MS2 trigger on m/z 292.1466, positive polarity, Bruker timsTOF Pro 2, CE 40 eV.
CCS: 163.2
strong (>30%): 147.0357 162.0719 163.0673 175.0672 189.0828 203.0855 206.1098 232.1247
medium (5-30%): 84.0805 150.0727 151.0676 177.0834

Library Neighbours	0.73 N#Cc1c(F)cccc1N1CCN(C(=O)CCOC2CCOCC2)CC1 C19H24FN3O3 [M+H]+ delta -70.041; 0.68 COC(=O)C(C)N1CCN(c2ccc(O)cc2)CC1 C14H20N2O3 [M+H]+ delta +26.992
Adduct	[M+H]+
Neutral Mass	291.1383
Formula	C15H18FN3O2
Rdbe	8
Groups	amide; methoxy; aniline nitrogen; nitrile; benzene ring; piperazine; aryl fluoride
Smiles	COC(C)C(=O)N1CCN(c2cccc(F)c2C#N)CC1
